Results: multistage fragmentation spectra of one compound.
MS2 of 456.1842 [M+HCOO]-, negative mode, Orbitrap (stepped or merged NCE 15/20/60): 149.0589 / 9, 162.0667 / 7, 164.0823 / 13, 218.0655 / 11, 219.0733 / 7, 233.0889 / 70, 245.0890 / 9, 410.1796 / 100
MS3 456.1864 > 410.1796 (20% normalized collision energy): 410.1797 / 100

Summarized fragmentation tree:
C23H24F2N5O3- -(CH2O2)-> C22H22F2N5O-
1. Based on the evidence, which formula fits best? C22H23F2N5O
2. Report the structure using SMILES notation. CN(C)C(=O)c1cccnc1N1CCC(c2ncc(-c3ccc(F)c(F)c3)[nH]2)CC1
